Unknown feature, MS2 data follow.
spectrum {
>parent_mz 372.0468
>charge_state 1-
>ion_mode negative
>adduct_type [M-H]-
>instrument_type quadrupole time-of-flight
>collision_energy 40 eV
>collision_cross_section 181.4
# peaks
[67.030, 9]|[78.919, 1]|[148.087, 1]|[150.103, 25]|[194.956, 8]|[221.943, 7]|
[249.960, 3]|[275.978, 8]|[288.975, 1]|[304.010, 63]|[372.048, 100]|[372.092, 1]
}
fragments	304.010 C13H11BrN3O-; 275.978 C11H7BrN3O-; 194.956 C7H4BrN2-; 150.103 C8H12N3-; 67.030 C3H3N2-
formula	C16H16BrN5O
groups	amide; pyridine; piperidine; imidazole; aryl bromide
smiles	N1(C(=O)c2c[nH]c3ncc(Br)cc23)CCCC(n2ccnc2)C1
